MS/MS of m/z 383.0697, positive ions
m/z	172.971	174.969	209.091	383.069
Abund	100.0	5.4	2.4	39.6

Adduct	[M+H]+
Neutral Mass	382.0616
Formula	C13H18BrF3N4O
Precursor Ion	C13H19BrF3N4O+
Smiles	Cn1ncc(Br)c1CN1CCCC(C(=O)NCC(F)(F)F)C1
Instrument	Bruker timsTOF Pro 2
Collision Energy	stepped 20/40/60 eV
Ccs	174.5
